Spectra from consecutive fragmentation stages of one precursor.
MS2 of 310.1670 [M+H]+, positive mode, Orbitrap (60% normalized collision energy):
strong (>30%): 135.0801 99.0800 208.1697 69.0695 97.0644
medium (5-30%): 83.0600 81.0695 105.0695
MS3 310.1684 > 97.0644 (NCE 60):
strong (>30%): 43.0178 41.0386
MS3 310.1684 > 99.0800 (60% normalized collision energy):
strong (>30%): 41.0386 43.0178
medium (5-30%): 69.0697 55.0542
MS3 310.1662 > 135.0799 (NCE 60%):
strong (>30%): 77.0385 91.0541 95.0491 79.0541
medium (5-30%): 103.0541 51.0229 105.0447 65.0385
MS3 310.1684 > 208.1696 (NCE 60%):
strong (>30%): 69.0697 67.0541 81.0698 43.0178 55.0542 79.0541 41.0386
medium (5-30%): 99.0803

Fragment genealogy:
C16H25ClN3O+ -(C10H16ClN3)-> C6H9O+
C16H25ClN3O+ -(C10H14ClN3)-> C6H11O+
C16H25ClN3O+ -(C7H14ClN3)-> C9H11O+
C16H25ClN3O+ -(C3H3ClN2)-> C13H22NO+
What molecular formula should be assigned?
C16H24ClN3O
Tentative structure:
Clc1cnn(C2CC3CCC(C2)N3CC2CCOCC2)c1
